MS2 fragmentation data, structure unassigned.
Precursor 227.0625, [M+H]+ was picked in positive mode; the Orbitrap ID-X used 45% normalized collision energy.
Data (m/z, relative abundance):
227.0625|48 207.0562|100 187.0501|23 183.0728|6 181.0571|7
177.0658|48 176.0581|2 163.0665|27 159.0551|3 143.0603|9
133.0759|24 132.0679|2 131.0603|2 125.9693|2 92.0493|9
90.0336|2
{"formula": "C10H8F2N2O2", "smiles": "Cn1c(C(F)F)nc2cc(C(=O)O)ccc21", "name": "2-(difluoromethyl)-1-methyl-1H-1,3-benzodiazole-5-carboxylic acid"}
